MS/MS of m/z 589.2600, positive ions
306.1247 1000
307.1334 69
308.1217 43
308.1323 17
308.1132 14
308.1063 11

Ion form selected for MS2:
[2M+Na]+
From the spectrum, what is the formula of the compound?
C13H21N3O2S
Which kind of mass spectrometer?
Bruker timsTOF Pro 2
CE:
60 eV
Collision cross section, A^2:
256.9
